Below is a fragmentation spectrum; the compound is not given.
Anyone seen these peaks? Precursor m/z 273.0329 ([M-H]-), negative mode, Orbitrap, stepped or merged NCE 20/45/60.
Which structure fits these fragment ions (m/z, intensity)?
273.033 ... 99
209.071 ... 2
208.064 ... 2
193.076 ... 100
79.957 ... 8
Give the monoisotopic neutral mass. 274.0412
Parent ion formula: C13H9N2O3S-
Major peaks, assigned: 193.076 C13H9N2-, 79.957 O3S-
What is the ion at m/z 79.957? O3S-
In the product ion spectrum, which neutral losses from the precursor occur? O3S (sulfur trioxide) to 193.076
What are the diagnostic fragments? 79.957 = SO3 radical anion
Elemental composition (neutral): C13H10N2O3S
Rings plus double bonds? 10
What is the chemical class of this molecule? Organoheterocyclic compounds > Benzimidazoles > Phenylbenzimidazoles
Groups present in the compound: sulfonic acid; benzene ring; imidazole
Compound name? Ensulizole
Predicted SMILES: O=S(=O)(O)c1ccc2nc(-c3ccccc3)[nH]c2c1
